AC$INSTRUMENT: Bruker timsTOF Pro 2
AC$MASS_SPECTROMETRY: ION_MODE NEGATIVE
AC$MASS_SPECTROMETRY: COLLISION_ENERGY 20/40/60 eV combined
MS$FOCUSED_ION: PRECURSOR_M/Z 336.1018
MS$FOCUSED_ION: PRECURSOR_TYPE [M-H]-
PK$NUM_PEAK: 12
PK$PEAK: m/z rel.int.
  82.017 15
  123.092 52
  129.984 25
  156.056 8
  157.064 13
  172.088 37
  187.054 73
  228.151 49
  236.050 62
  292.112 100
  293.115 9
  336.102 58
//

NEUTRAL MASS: 337.1096
PRECURSOR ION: C15H18N3O4S-
FRAGMENTS: 292.112 C14H18N3O2S-; 236.050 C10H10N3O2S-; 187.054 C7H11N2O2S-
NEUTRAL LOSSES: CO2 (carbon dioxide) to 292.112
FORMULA: C15H19N3O4S
RDBE: 8
GROUPS: carboxylic acid; aniline nitrogen; sulfonamide; benzene ring; imidazole
SMILES: CC(C)Cn1cnc(S(=O)(=O)N(C)c2ccccc2C(=O)O)c1
